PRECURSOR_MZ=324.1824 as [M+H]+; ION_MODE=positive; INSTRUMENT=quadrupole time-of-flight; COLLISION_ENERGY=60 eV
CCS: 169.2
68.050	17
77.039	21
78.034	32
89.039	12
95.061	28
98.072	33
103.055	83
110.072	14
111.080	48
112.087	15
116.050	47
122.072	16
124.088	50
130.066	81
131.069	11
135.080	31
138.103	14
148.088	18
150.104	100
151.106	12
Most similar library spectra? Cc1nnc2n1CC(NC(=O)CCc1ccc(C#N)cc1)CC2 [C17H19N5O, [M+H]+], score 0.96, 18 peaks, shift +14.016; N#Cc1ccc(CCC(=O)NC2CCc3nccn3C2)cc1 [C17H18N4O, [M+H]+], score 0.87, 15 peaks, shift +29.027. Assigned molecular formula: C18H21N5O. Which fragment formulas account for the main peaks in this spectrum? 150.104 C8H12N3+; 130.066 C9H8N+; 103.055 C8H7+. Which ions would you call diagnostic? 77.039 = phenyl. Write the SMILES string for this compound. CCc1nnc2n1CC(NC(=O)CCc1ccc(C#N)cc1)CC2.
